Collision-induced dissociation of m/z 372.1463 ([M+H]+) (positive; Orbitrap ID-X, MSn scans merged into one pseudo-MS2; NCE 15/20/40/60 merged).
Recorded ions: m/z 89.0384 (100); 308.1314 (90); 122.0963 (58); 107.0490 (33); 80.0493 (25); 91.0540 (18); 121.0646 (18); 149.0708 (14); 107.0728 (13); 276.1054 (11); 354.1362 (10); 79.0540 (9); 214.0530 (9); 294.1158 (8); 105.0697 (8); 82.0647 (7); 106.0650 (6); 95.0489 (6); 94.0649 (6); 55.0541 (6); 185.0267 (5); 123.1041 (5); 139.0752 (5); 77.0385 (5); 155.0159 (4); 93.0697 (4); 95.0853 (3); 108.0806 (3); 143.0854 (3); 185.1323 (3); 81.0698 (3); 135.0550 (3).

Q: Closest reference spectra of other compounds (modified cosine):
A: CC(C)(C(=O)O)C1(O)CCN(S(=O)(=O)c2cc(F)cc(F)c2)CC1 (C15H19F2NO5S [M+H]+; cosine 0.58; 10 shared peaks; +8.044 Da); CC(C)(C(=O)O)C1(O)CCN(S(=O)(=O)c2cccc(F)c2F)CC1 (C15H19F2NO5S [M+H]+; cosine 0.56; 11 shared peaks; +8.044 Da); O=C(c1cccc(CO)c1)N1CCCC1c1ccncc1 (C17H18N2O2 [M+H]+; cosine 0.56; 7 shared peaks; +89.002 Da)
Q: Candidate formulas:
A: C12H23ClF5N3O2 (-2.4 ppm), C17H25NO6S (-3.3 ppm), C12H24Cl2FN7O (-3.6 ppm); 39 CHNOPSFCl formulas within 5 ppm
Q: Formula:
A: C17H25NO6S
Q: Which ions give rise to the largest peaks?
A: 308.1314 C16H22NO3S+, 122.0963 C8H12N+, 107.0490 C7H7O+, 89.0384 C7H5+, 80.0493 C5H6N+
Q: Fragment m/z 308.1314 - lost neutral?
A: CH4O3
Q: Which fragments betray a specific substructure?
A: 91.0540 = benzyl/tropylium
Q: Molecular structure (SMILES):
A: COCc1cccc(S(=O)(=O)N2CCC(O)(C(C)(C)C(=O)O)CC2)c1
Q: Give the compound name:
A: 2-{4-hydroxy-1-[3-(methoxymethyl)benzenesulfonyl]piperidin-4-yl}-2-methylpropanoic acid
